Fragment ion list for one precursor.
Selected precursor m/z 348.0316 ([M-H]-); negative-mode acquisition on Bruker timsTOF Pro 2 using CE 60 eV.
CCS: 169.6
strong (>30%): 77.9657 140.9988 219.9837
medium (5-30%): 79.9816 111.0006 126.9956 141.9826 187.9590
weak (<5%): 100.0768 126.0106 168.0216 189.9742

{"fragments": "219.9837 C7H7ClNO3S-, 187.9590 C6H3ClNO2S-, 126.9956 C6H4ClO-, 111.0006 C6H4Cl-, 77.9657 NO2S-", "formula": "C13H16ClNO6S", "rdbe": "6", "smiles": "COc1ccc(Cl)cc1S(=O)(=O)N1CCCC(O)(C(=O)O)C1"}
